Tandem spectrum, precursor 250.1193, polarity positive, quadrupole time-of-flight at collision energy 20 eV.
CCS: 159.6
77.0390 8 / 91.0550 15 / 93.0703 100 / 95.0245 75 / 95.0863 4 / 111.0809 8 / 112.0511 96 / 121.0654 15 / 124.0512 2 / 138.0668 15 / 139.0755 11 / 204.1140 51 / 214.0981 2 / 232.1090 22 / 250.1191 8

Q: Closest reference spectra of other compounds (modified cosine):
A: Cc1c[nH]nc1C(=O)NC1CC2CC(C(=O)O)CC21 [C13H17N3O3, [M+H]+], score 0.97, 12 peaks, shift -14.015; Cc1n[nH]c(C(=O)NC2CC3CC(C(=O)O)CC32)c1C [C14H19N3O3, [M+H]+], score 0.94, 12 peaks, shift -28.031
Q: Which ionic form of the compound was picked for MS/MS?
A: [M+H]+
Q: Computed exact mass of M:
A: 249.1113
Q: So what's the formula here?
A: C12H15N3O3
Q: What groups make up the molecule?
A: carboxylic acid, amide, pyrazole
Q: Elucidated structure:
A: O=C(NC1CC2CC(C(=O)O)CC21)c1ccn[nH]1
